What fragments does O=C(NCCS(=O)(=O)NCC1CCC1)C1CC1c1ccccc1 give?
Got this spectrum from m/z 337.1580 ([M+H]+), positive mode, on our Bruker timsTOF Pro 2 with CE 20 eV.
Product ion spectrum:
252.070 / 999 "C12H14NO3S+"
145.065 / 231 "C10H9O+"
86.097 / 195 "C5H12N+"
188.108 / 49 "C12H14NO+"
143.073 / 48 "C10H9N+"
127.056 / 27 "C10H7+"
117.070 / 23 "C9H9+"
193.102 / 21
Collision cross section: 263.3
